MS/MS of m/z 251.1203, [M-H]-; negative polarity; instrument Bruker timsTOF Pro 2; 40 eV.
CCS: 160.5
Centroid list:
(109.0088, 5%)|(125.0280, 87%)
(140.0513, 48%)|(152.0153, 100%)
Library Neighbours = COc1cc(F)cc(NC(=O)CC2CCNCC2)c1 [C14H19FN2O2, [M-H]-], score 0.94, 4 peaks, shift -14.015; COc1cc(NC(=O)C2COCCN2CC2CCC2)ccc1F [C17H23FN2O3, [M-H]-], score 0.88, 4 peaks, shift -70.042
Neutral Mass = 252.1274
Candidate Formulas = C13H17FN2O2 (+0.7 ppm), C12H22ClFO2 (-6.6 ppm), C13H20N2OS (-8.2 ppm); 12 CHNOPSFCl formulas within 10 ppm
Formula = C13H17FN2O2
Precursor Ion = C13H16FN2O2-
Fragments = 152.0153 C7H3FNO2-; 140.0513 C7H7FNO-; 125.0280 C6H4FNO-
Smiles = COc1cc(F)cc(NC(=O)C2CCCCN2)c1
Name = (2S)-N-(3-fluoro-5-methoxyphenyl)piperidine-2-carboxamide
